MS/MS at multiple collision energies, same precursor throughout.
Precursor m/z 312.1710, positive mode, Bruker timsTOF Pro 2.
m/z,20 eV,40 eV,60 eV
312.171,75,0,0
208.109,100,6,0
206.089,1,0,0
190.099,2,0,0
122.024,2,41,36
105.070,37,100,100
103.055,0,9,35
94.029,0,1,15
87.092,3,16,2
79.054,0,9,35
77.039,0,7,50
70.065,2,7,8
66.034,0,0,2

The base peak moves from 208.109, C10H14N3O2+, at the lowest energy to 105.070, C8H9+, at the highest.
How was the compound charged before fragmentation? [M+H]+
Note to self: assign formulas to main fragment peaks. 208.109 C10H14N3O2+, 122.024 C6H4NO2+, 105.070 C8H9+, 103.055 C8H7+, 94.029 C5H4NO+, 87.092 C4H11N2+, 79.054 C6H7+, 77.039 C6H5+
Formula: C18H21N3O2
Which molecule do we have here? 6-hydroxy-N-[1-(1-phenylethyl)pyrrolidin-3-yl]pyridine-3-carboxamide
Molecular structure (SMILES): CC(c1ccccc1)N1CCC(NC(=O)c2ccc(O)nc2)C1
